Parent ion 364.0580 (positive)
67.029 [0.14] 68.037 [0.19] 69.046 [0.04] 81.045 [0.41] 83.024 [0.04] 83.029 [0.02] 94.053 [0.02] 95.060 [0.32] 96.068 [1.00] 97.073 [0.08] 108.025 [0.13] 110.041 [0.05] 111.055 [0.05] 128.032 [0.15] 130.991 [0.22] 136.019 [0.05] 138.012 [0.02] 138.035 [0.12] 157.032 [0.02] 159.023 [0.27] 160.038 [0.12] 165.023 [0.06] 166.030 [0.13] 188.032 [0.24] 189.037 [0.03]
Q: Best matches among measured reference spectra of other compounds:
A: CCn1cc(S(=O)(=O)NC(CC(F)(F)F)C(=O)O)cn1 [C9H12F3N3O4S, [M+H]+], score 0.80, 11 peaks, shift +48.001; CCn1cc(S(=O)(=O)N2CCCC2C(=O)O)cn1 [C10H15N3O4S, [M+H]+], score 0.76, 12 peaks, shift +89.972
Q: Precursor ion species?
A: [M+H]+
Q: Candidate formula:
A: C13H12F3N3O4S
Q: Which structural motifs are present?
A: carboxylic acid, aniline nitrogen, sulfonamide, benzene ring, pyrazole, trifluoromethyl
Q: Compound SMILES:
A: CCn1cc(S(=O)(=O)Nc2ccc(C(=O)O)c(C(F)(F)F)c2)cn1
Q: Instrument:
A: Bruker timsTOF Pro 2
Q: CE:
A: 60 eV
Q: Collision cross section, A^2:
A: 176.0
